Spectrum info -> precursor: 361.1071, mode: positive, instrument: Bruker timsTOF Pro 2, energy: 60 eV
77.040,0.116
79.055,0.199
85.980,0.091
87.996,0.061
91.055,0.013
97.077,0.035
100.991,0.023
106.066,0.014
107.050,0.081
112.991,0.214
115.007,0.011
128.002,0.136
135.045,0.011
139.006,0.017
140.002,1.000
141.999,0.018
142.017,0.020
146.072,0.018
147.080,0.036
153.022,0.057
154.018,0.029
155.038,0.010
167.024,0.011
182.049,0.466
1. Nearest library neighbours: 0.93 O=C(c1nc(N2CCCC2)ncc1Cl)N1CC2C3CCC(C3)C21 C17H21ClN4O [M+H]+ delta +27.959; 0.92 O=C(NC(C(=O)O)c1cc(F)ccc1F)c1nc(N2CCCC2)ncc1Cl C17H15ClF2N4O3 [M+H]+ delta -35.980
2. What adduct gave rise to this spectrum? [M+H]+
3. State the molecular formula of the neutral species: C17H17ClN4O3
4. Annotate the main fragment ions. 182.049 C8H9ClN3+, 140.002 C5H3ClN3+, 128.002 C4H3ClN3+, 112.991 C4H2ClN2+, 79.055 C6H7+
5. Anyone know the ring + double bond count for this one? 11
6. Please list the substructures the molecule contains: carboxylic acid; amide; benzene ring; pyrrolidine; pyrimidine; aryl chloride
7. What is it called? (2S)-2-{[5-chloro-2-(pyrrolidin-1-yl)pyrimidin-4-yl]formamido}-2-phenylacetic acid
8. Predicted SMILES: O=C(NC(C(=O)O)c1ccccc1)c1nc(N2CCCC2)ncc1Cl
